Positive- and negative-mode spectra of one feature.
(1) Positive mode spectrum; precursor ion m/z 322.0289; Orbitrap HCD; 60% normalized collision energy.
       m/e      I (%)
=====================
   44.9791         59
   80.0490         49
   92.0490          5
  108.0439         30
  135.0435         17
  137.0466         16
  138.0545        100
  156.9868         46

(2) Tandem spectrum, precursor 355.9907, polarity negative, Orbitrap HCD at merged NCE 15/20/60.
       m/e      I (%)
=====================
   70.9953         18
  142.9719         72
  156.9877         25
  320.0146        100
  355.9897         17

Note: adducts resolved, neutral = 321.0216 from 322.0289 as [M+H]+, 321.0213 from 355.9907 as [M+Cl]-.
Formula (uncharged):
C15H12ClNO3S
Q: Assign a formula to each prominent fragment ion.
from the [M+Cl]- precursor, 320.0146 C15H11ClNO3S-, 156.9877 C7H6ClS-, 142.9719 C6H4ClS-
Annotation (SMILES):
O=C(CSc1ccc(Cl)cc1)Nc1ccc2c(c1)OCO2
